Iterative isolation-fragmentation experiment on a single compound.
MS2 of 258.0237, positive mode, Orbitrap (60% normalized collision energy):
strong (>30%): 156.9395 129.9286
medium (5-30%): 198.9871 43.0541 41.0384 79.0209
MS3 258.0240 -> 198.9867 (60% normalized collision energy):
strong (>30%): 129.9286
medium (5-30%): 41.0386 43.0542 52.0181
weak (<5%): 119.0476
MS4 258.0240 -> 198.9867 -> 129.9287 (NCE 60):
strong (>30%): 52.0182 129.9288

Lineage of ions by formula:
C9H13BrN3O+ -(C2H5NO)-> C7H8BrN2+
adduct	[M+H]+
formula	C9H12BrN3O
smiles	CNC(=O)c1nc(C(C)C)ncc1Br
